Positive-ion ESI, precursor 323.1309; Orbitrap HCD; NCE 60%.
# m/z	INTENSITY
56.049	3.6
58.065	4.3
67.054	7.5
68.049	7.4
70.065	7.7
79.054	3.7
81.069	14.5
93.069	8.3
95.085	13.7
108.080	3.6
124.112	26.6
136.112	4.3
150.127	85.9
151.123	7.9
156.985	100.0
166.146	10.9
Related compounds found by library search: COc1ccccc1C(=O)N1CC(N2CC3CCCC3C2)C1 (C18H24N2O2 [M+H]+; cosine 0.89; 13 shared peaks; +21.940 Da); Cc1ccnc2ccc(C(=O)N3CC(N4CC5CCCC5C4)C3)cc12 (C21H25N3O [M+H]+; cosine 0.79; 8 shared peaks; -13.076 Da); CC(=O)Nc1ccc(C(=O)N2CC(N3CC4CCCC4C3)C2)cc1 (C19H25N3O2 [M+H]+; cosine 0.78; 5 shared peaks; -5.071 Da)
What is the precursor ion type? [M+H]+
Give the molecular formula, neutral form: C17H20ClFN2O
Hallmark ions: 70.065 = pyrrolinium (proline/pyrrolidine immonium)
Identify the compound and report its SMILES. c1(F)ccc(C(=O)N2CC(N3CC4CCCC4C3)C2)c(Cl)c1
